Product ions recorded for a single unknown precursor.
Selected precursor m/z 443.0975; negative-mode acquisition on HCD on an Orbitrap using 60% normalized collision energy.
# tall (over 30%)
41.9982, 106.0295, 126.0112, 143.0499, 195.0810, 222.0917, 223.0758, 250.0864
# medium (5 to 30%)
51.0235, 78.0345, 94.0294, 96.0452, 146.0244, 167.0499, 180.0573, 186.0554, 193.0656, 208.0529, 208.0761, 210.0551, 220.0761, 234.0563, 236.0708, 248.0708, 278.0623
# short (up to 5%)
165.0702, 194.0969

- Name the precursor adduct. [M-H]-
- Molecular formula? C23H19ClF2N2O3
- Can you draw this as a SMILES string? O=C(Nc1ccc(Cl)cc1)C1CN(C(=O)c2cccc(-c3ccco3)c2)CC(F)(F)C1
